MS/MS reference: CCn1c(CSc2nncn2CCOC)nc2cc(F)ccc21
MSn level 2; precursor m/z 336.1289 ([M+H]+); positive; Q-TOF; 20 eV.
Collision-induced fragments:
> [336.130,242] "C15H19FN5OS+"
> [209.055,114] "C10H10FN2S+"
> [177.083,1000] "C10H10FN2+"
> [128.083,67] "C5H10N3O+"
